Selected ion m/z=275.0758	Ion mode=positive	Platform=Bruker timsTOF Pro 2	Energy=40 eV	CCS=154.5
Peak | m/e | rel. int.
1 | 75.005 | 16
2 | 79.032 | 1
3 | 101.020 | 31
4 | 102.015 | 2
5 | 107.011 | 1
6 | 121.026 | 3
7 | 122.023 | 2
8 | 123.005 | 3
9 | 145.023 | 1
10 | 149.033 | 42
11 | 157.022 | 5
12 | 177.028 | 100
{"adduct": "[M+H]+", "neutral_mass": "274.0678", "precursor_ion": "C10H10F3N4O2+", "fragments": "177.028 C6H4F3N2O+, 149.033 C5H4F3N2+", "formula": "C10H9F3N4O2", "rdbe": "7", "groups": "trifluoromethyl", "smiles": "CCc1noc(Cn2nc(C(F)(F)F)ccc2=O)n1"}
